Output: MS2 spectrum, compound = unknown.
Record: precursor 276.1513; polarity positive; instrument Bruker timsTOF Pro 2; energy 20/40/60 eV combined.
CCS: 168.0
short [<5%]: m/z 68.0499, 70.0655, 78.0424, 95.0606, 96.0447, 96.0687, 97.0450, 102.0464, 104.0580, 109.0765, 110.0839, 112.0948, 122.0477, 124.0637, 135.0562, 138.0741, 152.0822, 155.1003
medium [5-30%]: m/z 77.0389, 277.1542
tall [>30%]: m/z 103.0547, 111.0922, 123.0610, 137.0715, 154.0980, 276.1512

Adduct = [M+H]+
Formula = C15H18FN3O
Smiles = n1(C)nc(C)c(C(=O)NC(C)c2ccccc2F)c1C
Name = N-[1-(2-fluorophenyl)ethyl]-1,3,5-trimethyl-1H-pyrazole-4-carboxamide
